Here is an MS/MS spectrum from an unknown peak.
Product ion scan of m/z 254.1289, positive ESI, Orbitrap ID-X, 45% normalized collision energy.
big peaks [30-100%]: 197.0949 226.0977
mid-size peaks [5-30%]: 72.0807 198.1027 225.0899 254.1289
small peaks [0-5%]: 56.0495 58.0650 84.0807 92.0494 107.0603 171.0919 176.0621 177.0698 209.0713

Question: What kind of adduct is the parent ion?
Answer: [M+H]+
Question: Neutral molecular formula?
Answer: C15H15N3O
Question: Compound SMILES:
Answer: c1(OCC)ccc2nc3cc(N)ccc3c(N)c2c1
Question: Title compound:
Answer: Ethacridine
